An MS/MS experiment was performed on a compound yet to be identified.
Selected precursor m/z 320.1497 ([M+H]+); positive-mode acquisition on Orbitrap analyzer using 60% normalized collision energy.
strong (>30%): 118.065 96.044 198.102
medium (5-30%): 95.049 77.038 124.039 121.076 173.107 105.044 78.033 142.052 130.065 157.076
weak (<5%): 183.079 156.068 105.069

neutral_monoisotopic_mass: 319.1433
Deduce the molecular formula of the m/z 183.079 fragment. C11H9N3+
Any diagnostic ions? 77.038 = phenyl
Molecular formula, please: C18H17N5O
Index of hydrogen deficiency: 13
Elucidated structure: c1ccnc(C(=O)NN=Cc2c(C)nn(-c3ccccc3)c2C)c1
Compound: N'-[(E)-(3,5-dimethyl-1-phenyl-1H-pyrazol-4-yl)methylidene]pyridine-2-carbohydrazide
